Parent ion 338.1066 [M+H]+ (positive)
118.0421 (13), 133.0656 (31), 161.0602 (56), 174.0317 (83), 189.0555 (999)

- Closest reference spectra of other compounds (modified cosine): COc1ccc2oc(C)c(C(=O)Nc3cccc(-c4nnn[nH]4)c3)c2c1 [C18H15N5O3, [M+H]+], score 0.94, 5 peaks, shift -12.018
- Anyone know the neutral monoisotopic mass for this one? 337.0984
- Which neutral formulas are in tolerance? C13H21Cl2F4N (+1.8 ppm), C16H19NO5S (+2.8 ppm), C15H22Cl2FNO2 (-5.5 ppm); 72 CHNOPSFCl formulas within 10 ppm
- Formula: C16H19NO5S
- Report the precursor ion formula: C16H20NO5S+
- What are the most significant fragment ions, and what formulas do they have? 189.0555 C11H9O3+; 161.0602 C10H9O2+; 133.0656 C9H9O+
- Resolved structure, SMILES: COc1ccc2oc(C)c(C(=O)NC3(C)CCS(=O)(=O)C3)c2c1
- Instrument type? Bruker timsTOF Pro 2
- Energy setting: 40 eV
- CCS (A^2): 176.9
